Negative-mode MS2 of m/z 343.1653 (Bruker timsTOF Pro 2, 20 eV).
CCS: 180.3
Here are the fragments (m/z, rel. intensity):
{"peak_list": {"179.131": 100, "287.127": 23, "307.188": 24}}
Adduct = [M+Cl]-
Candidate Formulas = C14H24N6O2 (-0.6 ppm), C16H27F3O2 (-1.3 ppm), C9H25ClN10 (+2.2 ppm); 17 CHNOPSFCl formulas within 10 ppm
Formula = C14H24N6O2
Fragments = 307.188 C14H23N6O2-, 179.131 C9H15N4-
Smiles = CCN1CCN(C(=O)NCCNC(C)=O)CC1c1ncc[nH]1
Name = N-(2-{[4-ethyl-3-(1H-imidazol-2-yl)piperazine-1-carbonyl]amino}ethyl)acetamide
